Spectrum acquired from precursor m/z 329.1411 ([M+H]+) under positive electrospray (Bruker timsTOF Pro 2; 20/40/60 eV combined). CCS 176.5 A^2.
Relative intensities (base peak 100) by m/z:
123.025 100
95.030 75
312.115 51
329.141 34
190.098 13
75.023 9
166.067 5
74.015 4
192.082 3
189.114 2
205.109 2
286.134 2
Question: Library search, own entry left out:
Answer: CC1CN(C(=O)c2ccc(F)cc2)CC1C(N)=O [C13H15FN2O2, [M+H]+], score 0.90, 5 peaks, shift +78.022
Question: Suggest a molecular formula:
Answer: C17H17FN4O2
Question: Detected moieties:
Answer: amide, benzene ring, pyridine, piperazine, aryl fluoride
Question: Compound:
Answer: 6-[4-(3-fluorobenzoyl)piperazin-1-yl]pyridine-3-carboxamide
Question: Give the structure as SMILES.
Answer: NC(=O)c1ccc(N2CCN(C(=O)c3cccc(F)c3)CC2)nc1
